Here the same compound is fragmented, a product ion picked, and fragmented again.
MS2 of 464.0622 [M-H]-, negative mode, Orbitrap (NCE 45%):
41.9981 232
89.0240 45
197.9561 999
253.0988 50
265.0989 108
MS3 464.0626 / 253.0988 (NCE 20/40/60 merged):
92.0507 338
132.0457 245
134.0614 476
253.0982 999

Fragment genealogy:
C23H19BrN3O3-, minus C8H6BrNO gives C15H13N2O2-
FORMULA: C23H20BrN3O3
SMILES: N(Cc1ccc(NC(=O)c2cc3c([nH]c2=O)CCC3)cc1)C(=O)c1ccc(Br)cc1
